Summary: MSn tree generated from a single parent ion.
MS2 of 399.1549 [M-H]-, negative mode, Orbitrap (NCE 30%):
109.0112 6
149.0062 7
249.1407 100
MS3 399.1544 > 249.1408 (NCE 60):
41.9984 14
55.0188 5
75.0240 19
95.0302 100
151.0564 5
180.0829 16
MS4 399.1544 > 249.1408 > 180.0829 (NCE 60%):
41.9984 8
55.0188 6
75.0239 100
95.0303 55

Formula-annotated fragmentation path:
C22H24FN2O2S- -(C8H6OS)-> C14H18FN2O- -(C4H7N)-> C10H11FNO-
Anyone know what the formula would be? C22H25FN2O2S
Identify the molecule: N-[(3-FLUOROPHENYL)METHYL]-3-METHYL-1-[2-(PHENYLSULFANYL)ACETYL]PIPERIDINE-3-CARBOXAMIDE
Elucidated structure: CC1(C(=O)NCc2cccc(F)c2)CCCN(C(=O)CSc2ccccc2)C1
